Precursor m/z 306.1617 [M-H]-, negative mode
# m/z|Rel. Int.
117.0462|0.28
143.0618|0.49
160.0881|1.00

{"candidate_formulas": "C19H21N3O (+1.7 ppm), C9H22FN9S (-4.3 ppm), C15H27ClFNO2 (-8.0 ppm), C16H25N3OS (-9.3 ppm); 17 CHNOPSFCl formulas within 10 ppm", "formula": "C19H21N3O", "fragments": "160.0881 C9H10N3-, 143.0618 C9H7N2-, 117.0462 C7H5N2-", "groups": "amide, benzene ring, imidazole", "name": "N-[(1S)-1-(1H-1,3-benzodiazol-2-yl)ethyl]-2-phenylbutanamide", "smiles": "CCC(C(=O)NC(C)c1nc2ccccc2[nH]1)c1ccccc1", "instrument": "Bruker timsTOF Pro 2", "collision_energy": "40 eV", "ccs": "181.9"}
